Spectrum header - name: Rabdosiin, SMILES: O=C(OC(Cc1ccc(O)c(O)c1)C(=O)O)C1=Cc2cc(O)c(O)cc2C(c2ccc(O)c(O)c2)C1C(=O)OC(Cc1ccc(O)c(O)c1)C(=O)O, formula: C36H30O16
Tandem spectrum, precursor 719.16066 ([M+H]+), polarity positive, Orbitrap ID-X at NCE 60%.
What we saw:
over 30% at m/z 111.04352 139.03853 221.05954 249.05428 295.06000.
5 to 30% at m/z 93.03316 135.04364 267.06482 285.07578.
